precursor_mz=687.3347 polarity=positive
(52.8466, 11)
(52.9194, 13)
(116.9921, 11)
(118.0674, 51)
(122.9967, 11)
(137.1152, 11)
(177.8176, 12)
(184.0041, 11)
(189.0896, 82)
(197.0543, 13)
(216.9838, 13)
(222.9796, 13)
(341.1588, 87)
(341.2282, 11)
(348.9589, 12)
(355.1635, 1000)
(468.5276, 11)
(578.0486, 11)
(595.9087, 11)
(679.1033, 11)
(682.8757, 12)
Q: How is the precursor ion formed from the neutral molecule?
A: [2M+Na]+
Q: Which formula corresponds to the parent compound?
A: C18H24N2O4
Q: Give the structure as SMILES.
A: O=C(OCC)C1(CCC)CCCN1C(=O)c1ccc(C(N)=O)cc1
Q: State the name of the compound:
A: ethyl 1-(4-carbamoylbenzoyl)-2-propylpyrrolidine-2-carboxylate
Q: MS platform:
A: Bruker timsTOF Pro 2
Q: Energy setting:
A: 40 eV
Q: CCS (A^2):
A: 260.6
